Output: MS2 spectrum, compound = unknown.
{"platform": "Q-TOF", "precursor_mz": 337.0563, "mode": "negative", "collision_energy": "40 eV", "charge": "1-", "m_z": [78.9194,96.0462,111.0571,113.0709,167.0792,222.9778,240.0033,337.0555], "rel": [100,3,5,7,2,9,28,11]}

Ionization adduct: [M-H]-
Exact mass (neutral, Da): 338.0630
Looking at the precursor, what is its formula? C15H18BrN2O2-
Which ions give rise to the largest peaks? 240.0033 C10H11BrNO-, 222.9778 C10H8BrO-, 78.9194 Br-
What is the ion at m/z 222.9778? C10H8BrO-
Which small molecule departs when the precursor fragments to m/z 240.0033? C5H7NO
Key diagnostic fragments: 78.9194 = bromide
Which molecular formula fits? C15H19BrN2O2
How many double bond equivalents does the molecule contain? 7
Present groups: amide, lactam, benzene ring, aryl bromide
Propose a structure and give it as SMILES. Cc1cc(CCC(=O)NC2CCC(=O)NC2)ccc1Br
So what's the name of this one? 3-(4-bromo-3-methylphenyl)-N-(6-oxopiperidin-3-yl)propanamide
